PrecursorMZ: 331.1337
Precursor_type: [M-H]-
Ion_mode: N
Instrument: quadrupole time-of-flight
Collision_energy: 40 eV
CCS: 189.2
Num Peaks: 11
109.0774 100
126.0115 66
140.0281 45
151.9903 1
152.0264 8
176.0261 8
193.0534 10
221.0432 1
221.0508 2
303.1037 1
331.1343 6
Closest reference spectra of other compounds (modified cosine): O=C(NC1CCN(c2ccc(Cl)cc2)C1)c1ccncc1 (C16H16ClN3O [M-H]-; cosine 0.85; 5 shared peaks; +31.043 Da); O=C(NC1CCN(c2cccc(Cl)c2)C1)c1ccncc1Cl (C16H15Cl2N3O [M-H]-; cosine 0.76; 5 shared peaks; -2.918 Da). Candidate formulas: C17H21ClN4O (+1.8 ppm), C17H20F4O2 (+3.1 ppm), C16H26Cl2N2O (-3.7 ppm); 59 CHNOPSFCl formulas within 10 ppm. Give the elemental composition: C17H21ClN4O. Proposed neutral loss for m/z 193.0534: C7H10N2O. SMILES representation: c1cc(N2CCC(NC(=O)c3cc(CC)nn3C)C2)ccc1Cl. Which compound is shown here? N-[1-(4-chlorophenyl)pyrrolidin-3-yl]-3-ethyl-1-methyl-1H-pyrazole-5-carboxamide.
